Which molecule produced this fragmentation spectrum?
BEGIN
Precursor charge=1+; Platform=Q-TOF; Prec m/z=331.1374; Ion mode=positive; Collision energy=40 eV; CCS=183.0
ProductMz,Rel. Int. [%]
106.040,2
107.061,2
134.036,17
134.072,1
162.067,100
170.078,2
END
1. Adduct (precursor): [M+H]+
2. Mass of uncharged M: 330.1292
3. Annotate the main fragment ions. 162.067 C8H8N3O+; 134.036 C6H4N3O+
4. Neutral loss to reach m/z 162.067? C9H9F2N
5. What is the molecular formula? C17H16F2N4O
6. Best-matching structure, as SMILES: O=C(Nc1cnc(C2CC2)nc1)N1CCc2c(F)cc(F)cc2C1
